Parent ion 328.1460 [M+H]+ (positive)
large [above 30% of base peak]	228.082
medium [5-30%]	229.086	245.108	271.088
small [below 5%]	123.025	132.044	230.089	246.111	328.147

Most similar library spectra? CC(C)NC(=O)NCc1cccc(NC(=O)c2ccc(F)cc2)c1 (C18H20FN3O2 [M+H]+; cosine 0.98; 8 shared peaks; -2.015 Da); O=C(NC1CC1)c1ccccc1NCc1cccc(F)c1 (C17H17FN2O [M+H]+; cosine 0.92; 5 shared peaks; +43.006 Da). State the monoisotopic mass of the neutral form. 327.1383. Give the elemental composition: C18H18FN3O2. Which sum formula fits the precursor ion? C18H19FN3O2+. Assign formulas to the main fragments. 271.088 C15H12FN2O2+, 245.108 C14H14FN2O+, 228.082 C14H11FNO+, 123.025 C7H4FO+. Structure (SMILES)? O=C(NCc1cccc(NC(=O)c2ccc(F)cc2)c1)NC1CC1. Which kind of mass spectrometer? Bruker timsTOF Pro 2. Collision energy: 20 eV. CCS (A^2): 178.5.
